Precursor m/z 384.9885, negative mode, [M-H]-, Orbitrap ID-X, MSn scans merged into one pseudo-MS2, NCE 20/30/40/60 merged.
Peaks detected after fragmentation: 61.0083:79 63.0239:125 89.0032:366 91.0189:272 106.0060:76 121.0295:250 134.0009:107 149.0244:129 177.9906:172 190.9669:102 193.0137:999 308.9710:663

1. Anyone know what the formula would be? C16H12Cl2O7
2. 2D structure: COc1c(Cl)c(C)c(Cl)c(O)c1C(=O)c1c(O)cc(O)cc1C(=O)O
